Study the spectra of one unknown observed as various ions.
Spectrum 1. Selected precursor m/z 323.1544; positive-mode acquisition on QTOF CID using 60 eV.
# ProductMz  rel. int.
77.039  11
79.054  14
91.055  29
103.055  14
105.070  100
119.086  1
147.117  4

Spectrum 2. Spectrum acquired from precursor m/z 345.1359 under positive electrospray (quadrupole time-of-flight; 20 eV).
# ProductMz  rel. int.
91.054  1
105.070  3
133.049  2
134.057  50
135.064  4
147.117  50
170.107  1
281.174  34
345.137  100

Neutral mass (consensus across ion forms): 322.1471 from 323.1544 as [M+H]+; 322.1467 from 345.1359 as [M+Na]+
- What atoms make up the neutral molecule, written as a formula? C15H22N4O2S
- What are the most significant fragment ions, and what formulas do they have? from the [M+Na]+ precursor, 147.117 C11H15+; 135.064 C4H8N4Na+; 105.070 C8H9+
- Best-matching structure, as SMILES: Cn1nnnc1C(C)S(=O)(=O)Cc1ccc(CC(C)C)cc1
